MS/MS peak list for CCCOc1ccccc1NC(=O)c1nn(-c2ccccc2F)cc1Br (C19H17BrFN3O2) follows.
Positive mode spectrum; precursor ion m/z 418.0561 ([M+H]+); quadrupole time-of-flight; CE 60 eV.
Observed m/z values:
95.0295 <4>
122.0409 <3>
132.0248 <3>
133.0337 <10>
140.0373 <4>
159.0361 <13>
160.0436 <100>
211.9512 <7>
266.9570 <72>
Collision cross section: 202.8
